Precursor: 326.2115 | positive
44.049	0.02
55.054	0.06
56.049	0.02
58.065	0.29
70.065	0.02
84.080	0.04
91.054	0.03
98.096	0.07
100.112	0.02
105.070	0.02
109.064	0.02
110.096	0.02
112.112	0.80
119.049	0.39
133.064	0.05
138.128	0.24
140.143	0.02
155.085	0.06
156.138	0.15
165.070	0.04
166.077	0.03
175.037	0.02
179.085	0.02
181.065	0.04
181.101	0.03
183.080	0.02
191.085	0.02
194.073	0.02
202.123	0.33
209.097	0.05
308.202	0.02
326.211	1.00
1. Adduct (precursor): [M+H]+
2. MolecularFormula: C21H27NO2
3. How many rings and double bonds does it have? 9
4. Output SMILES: OC(COc1ccccc1-c1ccccc1)CN1CCCCCC1
5. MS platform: Orbitrap ID-X
6. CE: merged NCE 20/45/60
